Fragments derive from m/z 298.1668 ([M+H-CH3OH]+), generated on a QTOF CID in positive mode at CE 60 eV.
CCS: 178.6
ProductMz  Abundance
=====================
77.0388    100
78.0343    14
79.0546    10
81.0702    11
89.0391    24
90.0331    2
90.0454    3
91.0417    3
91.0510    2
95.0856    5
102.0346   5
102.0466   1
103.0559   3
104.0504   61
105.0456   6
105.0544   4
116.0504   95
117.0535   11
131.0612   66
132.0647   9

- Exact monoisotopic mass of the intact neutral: 329.1852
- What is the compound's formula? C17H23N5O2
- Which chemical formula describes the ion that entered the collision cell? C16H20N5O+
- Product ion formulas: 116.0504 C8H6N+; 104.0504 C7H6N+; 102.0346 C7H4N+; 89.0391 C7H5+; 81.0702 C6H9+; 79.0546 C6H7+; 78.0343 C5H4N+; 77.0388 C6H5+
- Informative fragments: 77.0388 = phenyl
- Output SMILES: COC1CCC(CC(=O)NCc2ccc(-c3nnn[nH]3)cc2)CC1
